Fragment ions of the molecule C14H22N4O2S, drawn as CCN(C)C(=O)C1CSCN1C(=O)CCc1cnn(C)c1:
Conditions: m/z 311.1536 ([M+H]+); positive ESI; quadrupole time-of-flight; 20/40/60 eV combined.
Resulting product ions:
# faint
83.060, 153.048
# moderate
88.022, 175.091, 252.081
# intense
95.061, 137.072, 224.086
CCS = 170.4
